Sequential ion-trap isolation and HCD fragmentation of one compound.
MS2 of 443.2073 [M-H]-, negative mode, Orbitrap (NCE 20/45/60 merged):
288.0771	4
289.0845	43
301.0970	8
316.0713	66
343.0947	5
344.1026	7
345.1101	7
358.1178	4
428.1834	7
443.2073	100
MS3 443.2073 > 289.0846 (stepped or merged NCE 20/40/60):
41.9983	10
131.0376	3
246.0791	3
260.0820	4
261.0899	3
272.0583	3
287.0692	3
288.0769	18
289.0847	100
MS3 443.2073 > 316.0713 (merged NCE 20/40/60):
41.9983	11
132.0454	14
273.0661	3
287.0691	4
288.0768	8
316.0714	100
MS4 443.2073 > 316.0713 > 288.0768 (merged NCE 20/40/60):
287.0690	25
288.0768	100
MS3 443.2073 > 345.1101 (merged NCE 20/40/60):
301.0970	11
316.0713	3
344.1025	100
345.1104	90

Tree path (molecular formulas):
C26H27N4O3- -(C9H16NO)-> C17H11N3O2-
C26H27N4O3- -(C8H17N)-> C18H10N3O3- -(CO)-> C17H10N3O2-
C26H27N4O3- -(C6H12N)-> C20H15N3O3-
Proposed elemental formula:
C26H28N4O3
Report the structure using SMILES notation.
COc1ccc2[nH]cc(C=C3C(=O)Nc4ccc(NC(=O)CCN5CCCCC5)cc43)c2c1
